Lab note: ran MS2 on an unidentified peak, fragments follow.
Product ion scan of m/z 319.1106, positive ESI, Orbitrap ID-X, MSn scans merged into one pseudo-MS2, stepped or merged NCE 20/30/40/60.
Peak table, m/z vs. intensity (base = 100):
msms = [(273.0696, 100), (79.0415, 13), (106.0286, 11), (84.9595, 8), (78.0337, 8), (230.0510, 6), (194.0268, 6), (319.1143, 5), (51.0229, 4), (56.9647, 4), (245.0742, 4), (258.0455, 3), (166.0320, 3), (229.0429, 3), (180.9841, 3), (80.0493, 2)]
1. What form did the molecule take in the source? [M+H]+
2. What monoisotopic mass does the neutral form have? 318.1038
3. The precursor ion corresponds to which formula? C16H19N2O3S+
4. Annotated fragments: 273.0696 C14H13N2O2S+, 106.0286 C6H4NO+, 79.0415 C5H5N+
5. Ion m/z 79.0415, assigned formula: C5H5N+
6. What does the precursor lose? C2H6O (ethanol) to 273.0696
7. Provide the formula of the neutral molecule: C16H18N2O3S
8. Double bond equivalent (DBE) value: 9
9. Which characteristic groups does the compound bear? ester; amide; pyridine; thiophene
10. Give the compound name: GNF-Pf-1575
11. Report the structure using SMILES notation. CCOC(=O)c1c(NC(=O)c2cccnc2)sc(C)c1CC
